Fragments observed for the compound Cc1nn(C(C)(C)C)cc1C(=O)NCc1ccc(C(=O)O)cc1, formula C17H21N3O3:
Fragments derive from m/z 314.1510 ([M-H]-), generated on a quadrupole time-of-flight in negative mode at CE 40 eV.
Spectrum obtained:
81.0452 ... 100, 180.1121 ... 24, 214.0976 ... 79, 215.0937 ... 22
